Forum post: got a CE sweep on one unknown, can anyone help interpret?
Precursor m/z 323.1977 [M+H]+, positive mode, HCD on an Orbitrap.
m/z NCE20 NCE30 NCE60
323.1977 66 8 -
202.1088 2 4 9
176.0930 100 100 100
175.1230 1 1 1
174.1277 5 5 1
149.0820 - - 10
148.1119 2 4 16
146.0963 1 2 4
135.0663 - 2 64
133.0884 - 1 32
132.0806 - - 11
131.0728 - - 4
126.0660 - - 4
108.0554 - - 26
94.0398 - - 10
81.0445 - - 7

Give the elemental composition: C18H22N6
SMILES: Cc1cccc(N2CCN(c3nccn4c(C)nnc34)CC2)c1C
